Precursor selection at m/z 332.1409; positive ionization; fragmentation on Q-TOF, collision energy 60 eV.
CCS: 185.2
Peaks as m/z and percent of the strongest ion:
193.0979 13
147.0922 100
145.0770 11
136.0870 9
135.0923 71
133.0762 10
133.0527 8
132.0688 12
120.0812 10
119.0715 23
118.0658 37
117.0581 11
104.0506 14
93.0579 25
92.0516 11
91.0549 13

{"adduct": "[M+H]+", "formula": "C17H18FN3O3", "name": "N-(3-fluorophenyl)-2-{[3-(2-hydroxyacetamido)phenyl]amino}propanamide", "smiles": "CC(Nc1cccc(NC(=O)CO)c1)C(=O)Nc1cccc(F)c1"}
